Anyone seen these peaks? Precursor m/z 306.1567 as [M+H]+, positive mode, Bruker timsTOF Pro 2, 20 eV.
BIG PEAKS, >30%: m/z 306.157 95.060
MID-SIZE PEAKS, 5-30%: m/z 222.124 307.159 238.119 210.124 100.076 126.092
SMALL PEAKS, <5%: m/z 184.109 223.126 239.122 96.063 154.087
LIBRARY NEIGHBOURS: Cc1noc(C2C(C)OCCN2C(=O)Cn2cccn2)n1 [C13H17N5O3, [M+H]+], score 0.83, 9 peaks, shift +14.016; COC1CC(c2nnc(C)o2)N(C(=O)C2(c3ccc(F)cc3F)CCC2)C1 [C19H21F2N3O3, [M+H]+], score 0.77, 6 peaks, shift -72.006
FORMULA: C14H19N5O3
SMILES: COC1CC(c2nc(C)no2)N(C(=O)C(C)n2cccn2)C1
